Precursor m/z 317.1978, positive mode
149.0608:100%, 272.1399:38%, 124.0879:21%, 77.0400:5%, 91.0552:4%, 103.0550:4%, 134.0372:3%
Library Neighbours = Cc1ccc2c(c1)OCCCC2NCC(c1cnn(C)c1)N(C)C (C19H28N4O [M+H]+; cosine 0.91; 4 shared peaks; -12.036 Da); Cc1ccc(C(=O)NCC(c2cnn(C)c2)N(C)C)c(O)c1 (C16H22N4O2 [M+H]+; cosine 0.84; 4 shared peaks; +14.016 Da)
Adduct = [M+H]+
Neutral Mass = 316.1899
Candidate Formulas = C17H24N4O2 (+1.9 ppm), C17H32OS2 (+3.4 ppm), C12H24F4N4O (+6.0 ppm), C10H21FN10O (+6.8 ppm); 18 CHNOPSFCl formulas within 10 ppm
Formula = C17H24N4O2
Fragments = 272.1399 C15H18N3O2+, 149.0608 C9H9O2+, 124.0879 C6H10N3+, 103.0550 C8H7+, 91.0552 C7H7+, 77.0400 C6H5+
Diagnostic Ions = 91.0552 = benzyl/tropylium; 77.0400 = phenyl
Smiles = CCc1ccc(C(=O)NCC(c2cnn(C)c2)N(C)C)c(O)c1
Instrument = Bruker timsTOF Pro 2
Collision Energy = 20/40/60 eV combined
Ccs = 182.0
